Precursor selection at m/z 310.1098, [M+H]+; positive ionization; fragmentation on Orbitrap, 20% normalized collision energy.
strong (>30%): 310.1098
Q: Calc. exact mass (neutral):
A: 309.1026
Q: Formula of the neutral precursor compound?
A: C16H12FN5O
Q: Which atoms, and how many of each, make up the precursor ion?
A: C16H13FN5O+
